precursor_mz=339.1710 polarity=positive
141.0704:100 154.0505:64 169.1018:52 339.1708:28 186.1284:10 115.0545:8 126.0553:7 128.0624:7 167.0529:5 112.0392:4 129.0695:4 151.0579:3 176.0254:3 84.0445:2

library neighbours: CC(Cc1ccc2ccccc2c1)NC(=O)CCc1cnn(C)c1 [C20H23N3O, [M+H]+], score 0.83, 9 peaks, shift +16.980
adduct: [M+H]+
neutral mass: 338.1630
candidate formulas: C20H22N2O3 (+2.0 ppm), C14H23N6O2P (+5.1 ppm), C20H22F4 (-6.0 ppm), C16H28ClFO4 (-6.8 ppm); 46 CHNOPSFCl formulas within 10 ppm
formula: C20H22N2O3
smiles: CC(Cc1ccc2ccccc2c1)NC(=O)CCN1C(=O)CCC1=O
instrument: Bruker timsTOF Pro 2
collision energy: 20/40/60 eV combined
ccs: 173.9
